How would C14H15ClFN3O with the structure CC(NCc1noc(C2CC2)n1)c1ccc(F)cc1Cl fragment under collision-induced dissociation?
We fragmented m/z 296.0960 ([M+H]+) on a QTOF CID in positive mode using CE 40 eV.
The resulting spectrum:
75.0236 3
101.0388 32 C8H5+
102.0463 19
121.0452 44 C8H6F+
129.0453 3
137.0155 30 C8H6Cl+
157.0219 100 C8H7ClF+
Collision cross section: 167.6
